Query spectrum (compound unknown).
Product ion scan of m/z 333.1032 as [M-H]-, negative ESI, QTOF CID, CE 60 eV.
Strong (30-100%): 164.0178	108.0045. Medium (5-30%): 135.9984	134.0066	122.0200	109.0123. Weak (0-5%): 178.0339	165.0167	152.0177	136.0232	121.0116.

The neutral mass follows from [M-H]- as 333.1032 + 1.0073 = 334.1105 Da.
Only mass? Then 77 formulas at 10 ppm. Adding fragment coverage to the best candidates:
C15H18N4O3S +1.5 ppm, 96%
C12H19FN4O4S -1.9 ppm, 96%
C10H19ClN8OS +4.1 ppm, 96%
Fragment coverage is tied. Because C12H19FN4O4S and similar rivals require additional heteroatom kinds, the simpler C15H18N4O3S is chosen (+1.5 ppm; RDBE 9).
Explaining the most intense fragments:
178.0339 C9H8NOS-, loss of C6H9N3O2
164.0178 C8H6NOS-, loss of C7H11N3O2
136.0232 C7H6NS-, loss of C8H11N3O3
134.0066 C7H4NS-, loss of C8H13N3O3
122.0200 C7H6S-, loss of C8H11N4O3
109.0123 C6H5S-, loss of C9H12N4O3
108.0045 C6H4S-, loss of C9H13N4O3
Observed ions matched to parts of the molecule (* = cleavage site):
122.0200 *CSc1ccc(*)cc1
109.0123 *Sc1ccc(*)cc1
108.0045 *Sc1ccc(*)cc1
Assigned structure CC(=O)NCCNC(=O)c1ccc(SCc2nc(C)no2)cc1; molecular formula C15H18N4O3S.
